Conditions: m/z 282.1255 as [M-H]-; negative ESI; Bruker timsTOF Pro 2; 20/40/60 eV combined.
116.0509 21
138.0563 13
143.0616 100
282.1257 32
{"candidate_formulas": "C8H19ClFN7O (+1.5 ppm), C13H18FN3O3 (-1.6 ppm), C16H17N3O2 (+2.5 ppm), C11H17F4N3O (+7.1 ppm); 20 CHNOPSFCl formulas within 10 ppm", "formula": "C16H17N3O2", "groups": "amide; benzene ring; pyridine", "smiles": "CC1(C(=O)NCC(=O)Nc2cnc3ccccc3c2)CC1", "name": "2-[(1-methylcyclopropyl)formamido]-N-(quinolin-3-yl)acetamide"}
